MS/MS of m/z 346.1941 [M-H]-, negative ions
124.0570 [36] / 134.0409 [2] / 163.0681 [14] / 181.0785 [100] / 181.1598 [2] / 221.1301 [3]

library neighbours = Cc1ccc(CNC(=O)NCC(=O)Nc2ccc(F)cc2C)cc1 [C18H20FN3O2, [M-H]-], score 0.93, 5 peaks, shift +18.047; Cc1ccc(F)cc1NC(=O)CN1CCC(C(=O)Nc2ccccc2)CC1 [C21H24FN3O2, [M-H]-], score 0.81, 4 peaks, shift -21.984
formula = C19H26FN3O2
fragments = 181.0785 C9H10FN2O-, 163.0681 C9H8FN2-, 124.0570 C7H7FN-
rdbe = 8
smiles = c1cc(C)c(NC(=O)CNC(=O)NC(C)C2CC3CCC2C3)cc1F
name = 2-{[(1-{bicyclo[2.2.1]heptan-2-yl}ethyl)carbamoyl]amino}-N-(5-fluoro-2-methylphenyl)acetamide
instrument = Bruker timsTOF Pro 2
collision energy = 40 eV
ccs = 185.2
